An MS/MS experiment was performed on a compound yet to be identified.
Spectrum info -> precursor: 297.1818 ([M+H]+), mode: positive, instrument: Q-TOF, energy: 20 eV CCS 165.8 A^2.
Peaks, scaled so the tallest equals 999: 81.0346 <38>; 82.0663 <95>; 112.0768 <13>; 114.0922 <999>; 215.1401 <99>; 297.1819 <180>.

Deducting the [M+H]+ adduct from the precursor gives 297.1818 - 1.0073 = 296.1745 Da.
How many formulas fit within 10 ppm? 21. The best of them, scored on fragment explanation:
C8H24N8O2S +0.8 ppm, 97%
C15H24N2O4 +3.1 ppm, 100%
C13H21FN6O -5.3 ppm, 100%
C9H25N6O3P +6.6 ppm, 97%
Coverage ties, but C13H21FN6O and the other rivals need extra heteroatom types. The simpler C15H24N2O4 is right (+3.1 ppm; RDBE 5).
Fragment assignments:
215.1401 C10H19N2O3+, loss of C5H6O
114.0922 C6H12NO+, loss of C9H13NO3
82.0663 C5H8N+, loss of C10H17NO4
81.0346 C5H5O+, loss of C10H20N2O3
Which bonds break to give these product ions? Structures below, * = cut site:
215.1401 *N(CCOC)C(=O)C1CC(OC)CN1C
114.0922 *C1CC(OC)CN1C
82.0663 *C1CC(*)N(C)C1
81.0346 *Cc1ccco1
Formula C15H24N2O4 - structure c1ccoc1CN(CCOC)C(=O)C1CC(OC)CN1C.
